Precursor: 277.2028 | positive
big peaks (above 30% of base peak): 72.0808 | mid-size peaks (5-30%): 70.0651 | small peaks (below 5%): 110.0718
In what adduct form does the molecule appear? [M+H]+
What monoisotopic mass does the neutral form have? 276.1950
Which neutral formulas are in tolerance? C15H24N4O (+1.9 ppm), C12H25FN4O2 (-2.3 ppm), C15H32S2 (+3.6 ppm), C14H28O5 (+6.7 ppm), C8H21FN10 (+7.4 ppm); 7 CHNOPSFCl formulas within 10 ppm
So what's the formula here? C15H24N4O
Assign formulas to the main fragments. 72.0808 C4H10N+, 70.0651 C4H8N+
Enter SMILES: CN(C)CCn1ccc(NC(=O)C2CC23CCCC3)n1
Which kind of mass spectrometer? Bruker timsTOF Pro 2
Energy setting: 40 eV
Collision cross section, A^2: 168.7
